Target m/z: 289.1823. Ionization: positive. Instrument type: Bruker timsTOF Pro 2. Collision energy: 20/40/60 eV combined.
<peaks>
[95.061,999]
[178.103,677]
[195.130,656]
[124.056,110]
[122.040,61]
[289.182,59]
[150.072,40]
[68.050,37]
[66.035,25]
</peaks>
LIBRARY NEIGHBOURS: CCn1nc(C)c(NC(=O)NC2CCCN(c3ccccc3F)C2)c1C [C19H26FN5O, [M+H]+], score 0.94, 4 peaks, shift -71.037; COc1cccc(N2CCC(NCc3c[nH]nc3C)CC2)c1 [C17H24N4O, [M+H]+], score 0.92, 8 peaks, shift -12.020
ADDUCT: [M+H]+
NEUTRAL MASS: 288.1750
CANDIDATE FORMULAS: C16H21FN4 (0.0 ppm), C15H25FO4 (+4.6 ppm), C11H24N6OS (+6.2 ppm), C8H22F2N6O3 (+10.0 ppm); 10 CHNOPSFCl formulas within 10 ppm
FORMULA: C16H21FN4
FRAGMENTS: 195.130 C11H16FN2+; 178.103 C11H13FN+; 95.061 C5H7N2+
RDBE: 8
GROUPS: secondary amine, aniline nitrogen, benzene ring, piperidine, pyrazole, aryl fluoride
SMILES: Cc1n[nH]cc1CNC1CCN(c2ccc(F)cc2)CC1
NAME: 1-(4-fluorophenyl)-N-[(3-methyl-1H-pyrazol-4-yl)methyl]piperidin-4-amine
